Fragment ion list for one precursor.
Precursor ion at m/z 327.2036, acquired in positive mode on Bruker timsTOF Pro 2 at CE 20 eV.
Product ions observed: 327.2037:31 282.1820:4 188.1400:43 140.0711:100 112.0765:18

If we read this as [M+H]+, the neutral should be 327.2036 - 1.0073 = 326.1963 Da.
Of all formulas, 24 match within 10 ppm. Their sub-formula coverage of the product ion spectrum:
C15H26N4O4 +2.8 ppm, 100%
C13H28F2N4OS +3.5 ppm, 74%
C13H23FN8O -4.8 ppm, 100%
C15H27ClN6 -6.9 ppm, 61%
C20H26N2O2 -9.5 ppm, 74%
Rather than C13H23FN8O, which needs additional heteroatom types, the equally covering C15H26N4O4 is selected (+2.8 ppm, RDBE 5).
Proposed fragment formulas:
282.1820 C14H24N3O3+, loss of formamide (or NH3 + CO) (CH3NO)
188.1400 C8H18N3O2+, loss of C7H9NO2
140.0711 C7H10NO2+, loss of C8H17N3O2
112.0765 C6H10NO+, loss of C9H17N3O3
Explained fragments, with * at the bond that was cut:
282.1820 *CN(C)CC1CN(C(=O)CN2CCCCC2=O)CCO1
188.1400 *N1CCOC(CN(C)CC(N)=O)C1
140.0711 *C(=O)CN1CCCCC1=O
112.0765 *CN1CCCCC1=O
Pretty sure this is N1(CC(=O)N2CCOC(CN(C)CC(N)=O)C2)CCCCC1=O - formula checks out as C15H26N4O4.
